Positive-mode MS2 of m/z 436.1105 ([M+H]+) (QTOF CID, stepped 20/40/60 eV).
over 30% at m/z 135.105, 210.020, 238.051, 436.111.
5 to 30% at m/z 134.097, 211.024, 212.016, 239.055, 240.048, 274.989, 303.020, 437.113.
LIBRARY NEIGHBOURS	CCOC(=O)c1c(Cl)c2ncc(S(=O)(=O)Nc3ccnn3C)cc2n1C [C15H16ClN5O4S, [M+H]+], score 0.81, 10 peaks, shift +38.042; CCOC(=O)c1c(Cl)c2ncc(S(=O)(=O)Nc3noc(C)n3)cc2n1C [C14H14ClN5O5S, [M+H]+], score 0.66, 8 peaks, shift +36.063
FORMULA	C20H22ClN3O4S
FRAGMENTS	303.020 C11H12ClN2O4S+, 274.989 C9H8ClN2O4S+, 135.105 C9H13N+, 134.097 C9H12N+
GROUPS	ester; aniline nitrogen; sulfonamide; benzene ring; pyridine; aryl chloride
SMILES	N(C)(c1cc(C)cc(C)c1)S(=O)(=O)c1cnc2c(Cl)c(C(=O)OCC)n(C)c2c1
NAME	ethyl 3-chloro-6-[(3,5-dimethylphenyl)(methyl)sulfamoyl]-1-methyl-1H-pyrrolo[3,2-b]pyridine-2-carboxylate
